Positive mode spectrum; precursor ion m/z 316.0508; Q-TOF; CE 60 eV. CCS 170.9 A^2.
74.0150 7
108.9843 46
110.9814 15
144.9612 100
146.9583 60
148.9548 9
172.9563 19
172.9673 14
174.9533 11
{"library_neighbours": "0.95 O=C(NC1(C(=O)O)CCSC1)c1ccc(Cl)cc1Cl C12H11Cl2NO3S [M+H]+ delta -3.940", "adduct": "[M+H]+", "formula": "C14H15Cl2NO3", "precursor_ion": "C14H16Cl2NO3+", "smiles": "COC(=O)C1CCN(C(=O)c2ccc(Cl)c(Cl)c2)CC1"}
